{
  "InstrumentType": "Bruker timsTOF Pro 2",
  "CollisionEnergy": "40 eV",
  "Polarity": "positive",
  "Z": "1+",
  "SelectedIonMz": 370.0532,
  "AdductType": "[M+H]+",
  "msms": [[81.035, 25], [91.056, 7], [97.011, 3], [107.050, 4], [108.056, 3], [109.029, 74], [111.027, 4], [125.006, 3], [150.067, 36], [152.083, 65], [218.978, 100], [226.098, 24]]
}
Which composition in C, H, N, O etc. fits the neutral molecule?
C14H15N3O5S2
Canonical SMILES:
Cc1cc(=O)n2c(n1)N(S(=O)(=O)c1ccccc1S(C)(=O)=O)CC2
